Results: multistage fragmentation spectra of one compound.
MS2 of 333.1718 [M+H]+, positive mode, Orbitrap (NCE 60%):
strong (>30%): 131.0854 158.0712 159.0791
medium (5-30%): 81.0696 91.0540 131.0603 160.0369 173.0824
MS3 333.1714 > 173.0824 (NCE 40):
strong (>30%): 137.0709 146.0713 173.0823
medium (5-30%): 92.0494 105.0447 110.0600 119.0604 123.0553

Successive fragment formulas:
C20H21N4O+ -(C11H12O)-> C9H9N4+
FORMULA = C20H20N4O
SMILES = Cc1ccccc1C1(C(=O)NCc2ccc(-n3ccnc3)nc2)CC1
